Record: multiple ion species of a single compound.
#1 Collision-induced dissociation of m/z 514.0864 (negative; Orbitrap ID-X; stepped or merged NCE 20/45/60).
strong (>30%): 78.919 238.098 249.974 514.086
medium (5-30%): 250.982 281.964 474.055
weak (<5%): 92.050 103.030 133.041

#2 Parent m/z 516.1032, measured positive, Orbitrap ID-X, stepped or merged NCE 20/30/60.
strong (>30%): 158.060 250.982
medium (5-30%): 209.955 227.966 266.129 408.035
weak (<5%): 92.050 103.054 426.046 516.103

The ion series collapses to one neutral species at 515.0937 from 514.0864 as [M-H]-, 515.0959 from 516.1032 as [M+H]+.
FORMULA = C26H22BrN5O2
FRAGMENTS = from the [M-H]- precursor, 474.055 C23H17BrN5O2-; 250.982 C10H8BrN2O-; 238.098 C14H12N3O-; 78.919 Br-
SMILES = C#CCN(Cc1cc2c(=O)nc(C)[nH]c2cc1Br)c1ccc(C(=O)NCc2cccnc2)cc1
